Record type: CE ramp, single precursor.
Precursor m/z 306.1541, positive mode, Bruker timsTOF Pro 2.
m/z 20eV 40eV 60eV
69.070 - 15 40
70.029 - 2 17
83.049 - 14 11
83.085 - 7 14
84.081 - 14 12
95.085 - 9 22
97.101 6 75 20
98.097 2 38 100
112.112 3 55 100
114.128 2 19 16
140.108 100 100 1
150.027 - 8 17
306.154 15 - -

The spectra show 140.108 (C8H14NO+) as the strongest signal at low energy, with 112.112 (C7H14N+) taking its place at high energy.
ADDUCT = [M+H]+
FORMULA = C12H18F3N5O
SMILES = CC1CC(C)CN(C(=O)NCc2nc(C(F)(F)F)n[nH]2)C1
